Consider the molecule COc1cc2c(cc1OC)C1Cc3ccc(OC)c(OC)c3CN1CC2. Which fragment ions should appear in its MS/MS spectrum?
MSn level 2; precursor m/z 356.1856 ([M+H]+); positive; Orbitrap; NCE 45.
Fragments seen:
large (above 30% of base peak): 192.102
medium (5-30%): 177.079 165.091 150.067
small (below 5%): 190.086 176.071
